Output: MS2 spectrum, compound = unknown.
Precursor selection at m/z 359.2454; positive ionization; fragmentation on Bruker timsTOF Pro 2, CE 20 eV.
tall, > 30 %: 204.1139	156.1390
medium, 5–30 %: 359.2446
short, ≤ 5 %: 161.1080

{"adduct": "[M+H]+", "neutral_mass": "358.2369", "precursor_ion": "C20H31N4O2+", "fragments": "204.1139 C11H14N3O+; 156.1390 C9H18NO+", "formula": "C20H30N4O2", "smiles": "C1CN(c2ccccn2)CCC1NC(=O)N1CC(COC)(C2CCC2)C1"}
